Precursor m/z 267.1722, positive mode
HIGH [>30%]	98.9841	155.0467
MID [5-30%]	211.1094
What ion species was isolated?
[M+H]+
Q: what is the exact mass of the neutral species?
266.1647
Candidate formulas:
C13H27ClO3 (+0.2 ppm), C12H27O4P (+0.9 ppm), C12H19FN6 (-2.3 ppm), C14H22F4 (-3.2 ppm), C7H22N8OS (+4.5 ppm); 6 CHNOPSFCl formulas within 5 ppm
Q: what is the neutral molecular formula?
C12H27O4P
Major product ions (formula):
211.1094 C8H20O4P+, 155.0467 C4H12O4P+
Compound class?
Organic acids and derivatives > Organic phosphoric acids and derivatives
What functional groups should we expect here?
phosphate
Resolved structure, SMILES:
C(CC)COP(=O)(OCCCC)OCCCC
Name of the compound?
Tributyl phosphate
Instrument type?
Orbitrap ID-X
Energy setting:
15% (normalized)
